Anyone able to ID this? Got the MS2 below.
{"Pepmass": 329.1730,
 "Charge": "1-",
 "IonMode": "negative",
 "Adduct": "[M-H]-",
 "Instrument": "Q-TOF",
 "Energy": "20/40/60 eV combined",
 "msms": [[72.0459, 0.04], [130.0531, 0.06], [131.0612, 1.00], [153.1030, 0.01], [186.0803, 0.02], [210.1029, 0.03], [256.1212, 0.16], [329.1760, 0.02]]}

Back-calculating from [M-H]-, 329.1730 + 1.0073 yields a neutral mass of 330.1803 Da.
Mass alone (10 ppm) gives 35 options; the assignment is C16H22N6O2, error -0.4 ppm, RDBE 9.
Reading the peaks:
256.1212 C13H14N5O-, loss of C3H7NO
72.0459 C3H6NO-, loss of C13H15N5O
Give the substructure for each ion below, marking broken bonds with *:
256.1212 *C1(O)CCCN(c2nnnn2-c2ccc(C)cc2)C1
72.0459 *CC(=O)NC
Structure: CNC(=O)CC1(O)CCCN(c2nnnn2-c2ccc(C)cc2)C1 (C16H22N6O2).
